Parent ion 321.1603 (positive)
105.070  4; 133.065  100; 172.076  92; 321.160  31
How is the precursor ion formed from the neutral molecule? [M+H]+
Assigned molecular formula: C20H20N2O2
Which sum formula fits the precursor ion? C20H21N2O2+
Give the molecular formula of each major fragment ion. 172.076 C11H10NO+, 133.065 C9H9O+, 105.070 C8H9+
What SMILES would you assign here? Cc1cccc(C(=O)NCc2cc3ccccc3n(C)c2=O)c1C
Exam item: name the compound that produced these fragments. 2,3-dimethyl-N-[(1-methyl-2-oxo-1,2-dihydroquinolin-3-yl)methyl]benzamide
Which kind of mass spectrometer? Bruker timsTOF Pro 2
Collision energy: 20 eV
CCS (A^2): 178.4
